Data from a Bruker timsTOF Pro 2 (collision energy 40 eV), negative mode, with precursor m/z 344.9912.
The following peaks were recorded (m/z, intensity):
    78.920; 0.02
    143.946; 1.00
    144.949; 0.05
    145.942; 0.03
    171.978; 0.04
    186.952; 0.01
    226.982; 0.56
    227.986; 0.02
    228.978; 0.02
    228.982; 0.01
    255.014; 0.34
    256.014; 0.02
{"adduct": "[M-H]-", "formula": "C12H15BrN2O3S", "rdbe": "6", "name": "3-(4-bromo-1-ethyl-1H-pyrrole-2-amido)thiolane-3-carboxylic acid", "smiles": "c1c(Br)cn(CC)c1C(=O)NC1(C(=O)O)CCSC1"}
